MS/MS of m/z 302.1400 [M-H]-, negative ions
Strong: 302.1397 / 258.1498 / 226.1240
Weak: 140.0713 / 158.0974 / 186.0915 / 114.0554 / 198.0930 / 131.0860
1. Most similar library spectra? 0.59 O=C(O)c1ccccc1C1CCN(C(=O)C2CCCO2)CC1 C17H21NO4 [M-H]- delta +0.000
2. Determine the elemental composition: C17H21NO4
3. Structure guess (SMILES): COC1(C(=O)N2CCC(c3ccccc3C(=O)O)CC2)CC1
4. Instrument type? Bruker timsTOF Pro 2
5. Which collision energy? 20 eV
6. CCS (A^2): 178.1
